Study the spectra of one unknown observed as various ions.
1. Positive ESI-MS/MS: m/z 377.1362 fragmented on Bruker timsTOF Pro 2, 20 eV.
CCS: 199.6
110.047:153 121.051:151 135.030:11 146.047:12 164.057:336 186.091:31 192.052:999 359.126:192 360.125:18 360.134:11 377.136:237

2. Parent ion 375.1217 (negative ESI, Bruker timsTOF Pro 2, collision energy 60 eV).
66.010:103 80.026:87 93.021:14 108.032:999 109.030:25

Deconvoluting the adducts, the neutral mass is 376.1289 from 377.1362 as [M+H]+; 376.1290 from 375.1217 as [M-H]-.
- Composition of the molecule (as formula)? C19H16N6O3
- Which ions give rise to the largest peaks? from the [M+H]+ precursor, 359.126 C19H15N6O2+, 192.052 C7H6N5O2+, 186.091 C12H12NO+, 164.057 C6H6N5O+, 110.047 C3H4N5+
- Write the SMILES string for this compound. O=C(CCc1nc(-c2nnc[nH]2)no1)Nc1ccc(Oc2ccccc2)cc1
